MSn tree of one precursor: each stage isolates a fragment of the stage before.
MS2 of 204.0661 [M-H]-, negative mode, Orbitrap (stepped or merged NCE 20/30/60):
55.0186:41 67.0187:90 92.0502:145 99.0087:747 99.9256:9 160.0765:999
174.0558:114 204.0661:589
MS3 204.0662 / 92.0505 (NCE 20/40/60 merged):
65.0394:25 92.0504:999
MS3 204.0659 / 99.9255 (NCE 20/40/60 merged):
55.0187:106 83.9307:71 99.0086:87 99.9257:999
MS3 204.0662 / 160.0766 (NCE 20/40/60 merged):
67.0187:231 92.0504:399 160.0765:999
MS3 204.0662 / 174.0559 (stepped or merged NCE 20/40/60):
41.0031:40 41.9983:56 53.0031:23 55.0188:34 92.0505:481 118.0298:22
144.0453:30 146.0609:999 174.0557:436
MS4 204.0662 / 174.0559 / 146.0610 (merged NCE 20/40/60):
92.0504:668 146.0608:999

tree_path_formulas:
C11H10NO3-, minus C5H4O3 gives C6H6N-
C11H10NO3-, minus CO2 gives C10H10NO-
C11H10NO3-, minus CH2O gives C10H8NO2-, minus CO gives C9H8NO-
Top-ranked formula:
C11H11NO3
Structure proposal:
C1(C(=O)O)CC(=O)N(c2ccccc2)C1
